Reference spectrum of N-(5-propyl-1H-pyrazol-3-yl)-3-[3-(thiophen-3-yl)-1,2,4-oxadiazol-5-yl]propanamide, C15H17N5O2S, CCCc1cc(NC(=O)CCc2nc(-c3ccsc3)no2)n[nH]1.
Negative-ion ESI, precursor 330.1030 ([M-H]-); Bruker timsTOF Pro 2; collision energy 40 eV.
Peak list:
95.0490 (3)
96.0095 (10)
96.0567 (3) (C4H6N3-)
121.0276 (4)
123.0015 (4) (C5H3N2S-)
124.0878 (100) (C6H10N3-)
136.0873 (4) (C7H10N3-)
150.0675 (33) (C7H8N3O-)
178.0988 (33) (C9H12N3O-)
CCS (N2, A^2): 190.6
